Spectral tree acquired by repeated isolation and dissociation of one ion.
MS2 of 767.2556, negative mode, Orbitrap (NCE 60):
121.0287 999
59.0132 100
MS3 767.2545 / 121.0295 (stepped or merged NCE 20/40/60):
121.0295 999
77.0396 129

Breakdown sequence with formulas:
C39H43O16-, minus C32H38O14 gives C7H5O2-
What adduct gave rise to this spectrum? [M+HCOO]-. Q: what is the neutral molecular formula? C38H42O14. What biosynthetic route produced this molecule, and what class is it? Terpenoids; Diterpenoids. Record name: Kansuinine B. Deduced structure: C=C1C(OC(=O)c2ccccc2)C(O)C(=O)C(C)(C)C2OC2C(C)C(=O)C2(OC(C)=O)C(C1OC(=O)c1ccccc1)C(OC(C)=O)C(C)(O)C2O.
